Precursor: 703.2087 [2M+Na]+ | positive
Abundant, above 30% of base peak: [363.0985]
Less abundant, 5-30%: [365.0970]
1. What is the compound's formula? C18H17ClN4O
2. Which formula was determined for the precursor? C36H34Cl2N8NaO2+
3. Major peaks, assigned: 363.0985 C18H17ClN4NaO+
4. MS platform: Bruker timsTOF Pro 2
5. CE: 40 eV
6. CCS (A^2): 293.0
